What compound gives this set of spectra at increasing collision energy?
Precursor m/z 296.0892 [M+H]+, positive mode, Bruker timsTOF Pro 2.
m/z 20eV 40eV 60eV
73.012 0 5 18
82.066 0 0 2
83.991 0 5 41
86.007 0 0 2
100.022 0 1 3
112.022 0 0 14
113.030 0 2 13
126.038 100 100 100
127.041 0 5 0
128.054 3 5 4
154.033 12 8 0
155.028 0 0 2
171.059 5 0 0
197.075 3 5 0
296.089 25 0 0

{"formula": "C13H17N3OS2", "smiles": "Cc1csc(C(C)NC(=O)c2cnc(C(C)C)s2)n1"}
